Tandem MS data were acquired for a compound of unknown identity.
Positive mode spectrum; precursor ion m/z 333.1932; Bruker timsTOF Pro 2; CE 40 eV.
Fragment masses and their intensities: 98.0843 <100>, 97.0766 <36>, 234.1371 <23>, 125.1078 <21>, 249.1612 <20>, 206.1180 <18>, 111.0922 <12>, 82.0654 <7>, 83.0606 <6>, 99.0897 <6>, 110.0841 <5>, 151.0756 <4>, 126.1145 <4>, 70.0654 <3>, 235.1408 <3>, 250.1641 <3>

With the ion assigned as [M+H]+, the free molecule has mass 333.1932 - 1.0073 = 332.1859.
Considering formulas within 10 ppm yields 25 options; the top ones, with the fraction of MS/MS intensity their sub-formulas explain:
C17H24N4O3 +3.3 ppm, 95%
C12H25ClN8O +5.8 ppm, 93%
C10H21FN10O2 +7.9 ppm, 95%
Coverage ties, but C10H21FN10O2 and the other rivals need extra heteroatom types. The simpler C17H24N4O3 is right (+3.3 ppm; RDBE 8).
MS2 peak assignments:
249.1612 C14H21N2O2+, loss of C3H4N2O
234.1371 C13H18N2O2+, loss of C4H7N2O
206.1180 C12H16NO2+, loss of C5H9N3O
125.1078 C7H13N2+, loss of C10H12N2O3
111.0922 C6H11N2+, loss of C11H14N2O3
98.0843 C5H10N2+, loss of C12H15N2O3
97.0766 C5H9N2+, loss of C12H16N2O3
Identified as COc1ccccc1OCCN1CCN(C)C(c2nc(C)no2)C1 (molecular formula C17H24N4O3).
